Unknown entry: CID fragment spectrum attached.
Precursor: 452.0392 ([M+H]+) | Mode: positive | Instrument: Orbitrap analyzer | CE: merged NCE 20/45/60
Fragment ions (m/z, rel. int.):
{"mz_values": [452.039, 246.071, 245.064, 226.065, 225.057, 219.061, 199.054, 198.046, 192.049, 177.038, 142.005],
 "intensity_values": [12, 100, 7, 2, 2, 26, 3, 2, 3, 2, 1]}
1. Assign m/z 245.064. C12H7F2N4+
2. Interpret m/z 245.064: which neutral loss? C6H6ClNO3S
3. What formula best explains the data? C18H12ClF2N5O3S
4. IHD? 14
5. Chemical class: Pyridinesulfonamides
6. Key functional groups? methoxy; aniline nitrogen; sulfonamide; benzene ring; pyridine; pyrimidine; aryl fluoride
7. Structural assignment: COc1ncc(Cl)cc1S(=O)(=O)Nc1ccc(F)c(C#Cc2cnc(N)nc2)c1F
8. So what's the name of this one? GCN2iB
